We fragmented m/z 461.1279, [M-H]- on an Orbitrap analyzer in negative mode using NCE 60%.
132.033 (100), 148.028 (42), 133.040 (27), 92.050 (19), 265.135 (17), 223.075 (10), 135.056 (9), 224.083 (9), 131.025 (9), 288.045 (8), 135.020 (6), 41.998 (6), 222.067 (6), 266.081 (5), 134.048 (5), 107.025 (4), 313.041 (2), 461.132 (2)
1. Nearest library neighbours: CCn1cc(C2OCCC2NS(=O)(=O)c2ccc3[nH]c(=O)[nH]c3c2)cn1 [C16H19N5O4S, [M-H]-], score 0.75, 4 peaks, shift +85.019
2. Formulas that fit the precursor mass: C14H26ClF2N6O5P (-1.5 ppm), C24H22N4O4S (-2.2 ppm), C11H27ClF4N8OS2 (-4.8 ppm); 169 CHNOPSFCl formulas within 5 ppm
3. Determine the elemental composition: C24H22N4O4S
4. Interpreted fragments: 265.135 C17H17N2O-; 135.056 C7H7N2O-; 133.040 C7H5N2O-; 132.033 C7H4N2O-; 92.050 C6H6N-
5. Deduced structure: O=C(NCc1ccc2c(c1)CCC2)c1ccc(NS(=O)(=O)c2ccc3[nH]c(=O)[nH]c3c2)cc1
